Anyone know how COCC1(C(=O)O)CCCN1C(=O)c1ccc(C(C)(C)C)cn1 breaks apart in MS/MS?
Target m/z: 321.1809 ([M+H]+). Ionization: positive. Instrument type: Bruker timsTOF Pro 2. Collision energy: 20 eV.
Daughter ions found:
114.092:38 134.097:6 162.092:8 245.165:2 261.161:2 275.176:100 289.156:49 303.171:2 321.181:95
